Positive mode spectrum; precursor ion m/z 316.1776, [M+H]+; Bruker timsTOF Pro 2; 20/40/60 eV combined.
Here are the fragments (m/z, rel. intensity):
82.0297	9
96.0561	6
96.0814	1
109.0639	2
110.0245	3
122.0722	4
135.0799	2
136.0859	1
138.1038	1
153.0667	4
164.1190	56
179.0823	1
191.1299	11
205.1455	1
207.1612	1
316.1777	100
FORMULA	C16H21N5O2
SMILES	N1(C(=O)c2cc(C)no2)CCn2c(C3CCCC3)nnc2C1C
NAME	5-{3-cyclopentyl-8-methyl-5H,6H,7H,8H-[1,2,4]triazolo[4,3-a]pyrazine-7-carbonyl}-3-methyl-1,2-oxazole
